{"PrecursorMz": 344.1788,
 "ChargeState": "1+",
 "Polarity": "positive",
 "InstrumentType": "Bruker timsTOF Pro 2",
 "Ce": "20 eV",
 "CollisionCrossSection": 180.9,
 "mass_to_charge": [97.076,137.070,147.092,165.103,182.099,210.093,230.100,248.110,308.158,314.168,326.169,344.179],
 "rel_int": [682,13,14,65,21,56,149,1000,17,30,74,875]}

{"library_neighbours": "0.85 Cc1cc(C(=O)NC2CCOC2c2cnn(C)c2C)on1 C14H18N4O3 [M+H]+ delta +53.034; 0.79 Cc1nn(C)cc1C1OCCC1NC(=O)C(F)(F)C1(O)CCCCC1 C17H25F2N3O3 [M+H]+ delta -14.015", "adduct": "[M+H]+", "formula": "C16H23F2N3O3", "neutral_losses": "H2O (water) to 326.169, CH2O (formaldehyde) to 314.168", "smiles": "FC(F)(C(=O)NC1CCOC1c1cnn(C)c1C)C1(O)CCCC1"}
